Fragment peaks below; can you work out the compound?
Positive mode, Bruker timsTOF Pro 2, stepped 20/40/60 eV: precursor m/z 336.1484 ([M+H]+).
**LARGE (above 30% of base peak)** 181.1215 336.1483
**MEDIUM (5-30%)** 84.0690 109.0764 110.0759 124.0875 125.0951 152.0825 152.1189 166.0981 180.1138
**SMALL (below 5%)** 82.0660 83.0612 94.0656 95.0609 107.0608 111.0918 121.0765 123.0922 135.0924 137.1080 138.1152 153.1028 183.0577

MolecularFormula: C17H22ClN3O2. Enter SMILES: Cc1cc(OC(C)C(=O)Nc2c(C)nn(C)c2C)cc(C)c1Cl.
